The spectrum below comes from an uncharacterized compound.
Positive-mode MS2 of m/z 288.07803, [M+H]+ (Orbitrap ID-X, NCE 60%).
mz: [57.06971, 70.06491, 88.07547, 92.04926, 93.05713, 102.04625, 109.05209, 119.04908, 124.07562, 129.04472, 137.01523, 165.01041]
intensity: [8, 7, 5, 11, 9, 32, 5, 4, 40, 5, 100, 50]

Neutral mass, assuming [M+H]+: 288.07803 - 1.0073 = 287.0708 Da.
Of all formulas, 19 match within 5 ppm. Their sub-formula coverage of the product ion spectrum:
C15H14NO3P -1.3 ppm, 80%
C16H14ClNO2 -1.9 ppm, 98%
C9H11ClFN7O +3.4 ppm, 100%
C8H11FN7O2P +4.1 ppm, 82%
C9H14ClN7S -4.3 ppm, 80%
Equal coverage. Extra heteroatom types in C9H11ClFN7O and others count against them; C16H14ClNO2 stands (-1.9 ppm, RDBE 10).
Interpretation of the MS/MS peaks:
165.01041 C9H6ClO+, loss of C7H9NO
137.01523 C8H6Cl+, loss of C8H9NO2
124.07562 C7H10NO+, loss of C9H5ClO
102.04625 C8H6+, loss of C8H9ClNO2
92.04926 C6H6N+, loss of C10H9ClO2
Fragment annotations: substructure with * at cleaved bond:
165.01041 *C(=O)C=Cc1ccc(Cl)cc1
137.01523 *C=Cc1ccc(Cl)cc1
124.07562 *Nc1cccc(OC)c1
102.04625 *C=Cc1ccc(*)cc1
Compound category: Cinnamic acid amides
Confirmed: COc1cccc(NC(=O)C=Cc2ccc(Cl)cc2)c1 (C16H14ClNO2).
